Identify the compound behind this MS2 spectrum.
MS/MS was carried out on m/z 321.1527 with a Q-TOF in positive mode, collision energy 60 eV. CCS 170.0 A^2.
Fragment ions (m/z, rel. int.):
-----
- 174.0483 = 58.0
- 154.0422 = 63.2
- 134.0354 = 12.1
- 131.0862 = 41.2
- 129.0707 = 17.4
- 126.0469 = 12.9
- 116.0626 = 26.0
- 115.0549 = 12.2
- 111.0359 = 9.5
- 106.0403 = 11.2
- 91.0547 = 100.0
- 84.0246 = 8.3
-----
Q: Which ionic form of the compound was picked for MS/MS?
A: [M+H]+
Q: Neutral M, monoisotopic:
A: 320.1449
Q: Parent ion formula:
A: C16H19F2N4O+
Q: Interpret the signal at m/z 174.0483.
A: C6H6F2N3O+
Q: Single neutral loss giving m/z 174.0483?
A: C10H13N
Q: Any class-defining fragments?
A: 91.0547 = benzyl/tropylium
Q: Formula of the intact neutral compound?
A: C16H18F2N4O
Q: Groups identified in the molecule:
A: urea, benzene ring, pyrazole
Q: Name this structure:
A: 1-[1-(2,2-difluoroethyl)-1H-pyrazol-3-yl]-3-(2-methyl-2,3-dihydro-1H-inden-2-yl)urea
Q: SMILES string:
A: CC1(NC(=O)Nc2ccn(CC(F)F)n2)Cc2ccccc2C1
